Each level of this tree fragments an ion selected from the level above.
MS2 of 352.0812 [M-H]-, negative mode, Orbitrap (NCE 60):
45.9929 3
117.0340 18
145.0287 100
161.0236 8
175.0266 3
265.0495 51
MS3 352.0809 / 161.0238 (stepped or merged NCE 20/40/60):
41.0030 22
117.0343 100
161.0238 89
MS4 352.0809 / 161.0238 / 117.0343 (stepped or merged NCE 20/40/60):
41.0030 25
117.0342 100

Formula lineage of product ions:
C19H14NO6-, minus C10H9NO3 gives C9H5O3-, minus CO2 gives C8H5O-
formula	C19H15NO6
class	Coumarins and derivatives / Hydroxycoumarins
name	Acenocoumarol
smiles	CC(=O)CC(c1ccc([N+](=O)[O-])cc1)c1c(O)c2ccccc2oc1=O
